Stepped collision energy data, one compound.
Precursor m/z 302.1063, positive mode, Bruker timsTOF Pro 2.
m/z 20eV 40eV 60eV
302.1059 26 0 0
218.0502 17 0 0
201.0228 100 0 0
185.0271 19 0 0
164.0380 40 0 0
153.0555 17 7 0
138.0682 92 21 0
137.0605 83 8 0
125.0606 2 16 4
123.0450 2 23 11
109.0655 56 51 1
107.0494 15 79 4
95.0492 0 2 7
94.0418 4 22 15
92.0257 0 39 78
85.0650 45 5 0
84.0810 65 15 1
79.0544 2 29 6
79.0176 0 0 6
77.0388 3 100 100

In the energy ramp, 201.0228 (C8H9O4S+) starts as the base peak and 77.0388 (C6H5+) ends as it.
Question: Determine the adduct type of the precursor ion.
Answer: [M+H]+
Question: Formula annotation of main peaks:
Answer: 218.0502 C8H12NO4S+, 201.0228 C8H9O4S+, 185.0271 C8H9O3S+, 164.0380 C5H10NO3S+, 138.0682 C8H10O2+, 137.0605 C8H9O2+, 125.0606 C7H9O2+, 123.0450 C7H7O2+
Question: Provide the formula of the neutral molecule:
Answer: C13H19NO5S
Question: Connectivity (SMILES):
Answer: N(CC1CCCO1)S(=O)(=O)c1cc(OC)ccc1OC
